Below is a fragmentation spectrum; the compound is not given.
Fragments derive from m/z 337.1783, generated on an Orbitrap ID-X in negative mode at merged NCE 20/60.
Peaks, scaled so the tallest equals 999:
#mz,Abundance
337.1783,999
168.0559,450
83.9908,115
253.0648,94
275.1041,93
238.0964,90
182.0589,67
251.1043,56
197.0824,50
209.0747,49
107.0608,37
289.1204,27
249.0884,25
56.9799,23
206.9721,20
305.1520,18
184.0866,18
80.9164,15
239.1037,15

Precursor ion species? [M-H]-. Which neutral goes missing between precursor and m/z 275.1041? C3H10O. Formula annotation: C18H22N6O. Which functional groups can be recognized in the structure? methoxy, benzene ring, piperidine, pyrazole. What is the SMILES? COC1CCN(c2nnc(-c3cc(-c4ccccc4)n[nH]3)n2C)CC1.
